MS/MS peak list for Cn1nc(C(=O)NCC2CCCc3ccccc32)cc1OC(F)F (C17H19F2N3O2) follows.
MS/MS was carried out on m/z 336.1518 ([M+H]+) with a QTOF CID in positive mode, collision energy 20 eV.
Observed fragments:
117.0703|2;
145.1018|100;
175.0318|8;
192.0585|10;
336.1526|46
CCS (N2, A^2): 174.1
